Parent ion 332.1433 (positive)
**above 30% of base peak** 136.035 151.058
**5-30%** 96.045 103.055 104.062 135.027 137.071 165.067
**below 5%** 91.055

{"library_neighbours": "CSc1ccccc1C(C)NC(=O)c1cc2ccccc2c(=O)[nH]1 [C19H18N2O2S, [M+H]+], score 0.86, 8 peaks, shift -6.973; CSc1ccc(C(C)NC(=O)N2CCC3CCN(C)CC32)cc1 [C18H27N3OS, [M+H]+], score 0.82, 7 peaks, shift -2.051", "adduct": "[M+H]+", "neutral_mass": "331.1354", "formula": "C17H21N3O2S", "fragments": "165.067 C8H9N2O2+; 151.058 C9H11S+; 136.035 C8H8S+", "smiles": "CSc1ccc(C(C)NC(=O)Cc2c(C)nc(C)[nH]c2=O)cc1", "instrument": "Bruker timsTOF Pro 2", "collision_energy": "40 eV", "ccs": "184.6"}
